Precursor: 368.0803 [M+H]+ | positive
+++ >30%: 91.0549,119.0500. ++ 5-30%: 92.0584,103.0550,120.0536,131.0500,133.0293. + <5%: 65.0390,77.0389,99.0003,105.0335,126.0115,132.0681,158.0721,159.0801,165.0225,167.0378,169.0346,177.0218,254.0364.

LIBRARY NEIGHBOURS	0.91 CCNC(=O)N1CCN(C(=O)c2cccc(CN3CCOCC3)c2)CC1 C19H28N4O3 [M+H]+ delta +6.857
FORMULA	C19H14ClN3O3
RDBE	14
GROUPS	lactone, amide, benzene ring, pyrazole, aryl chloride
SMILES	O=C1OC(C(=O)Nc2cc(Cl)ccc2-n2cccn2)Cc2ccccc21
INSTRUMENT	Bruker timsTOF Pro 2
COLLISION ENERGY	60 eV
CCS	180.2
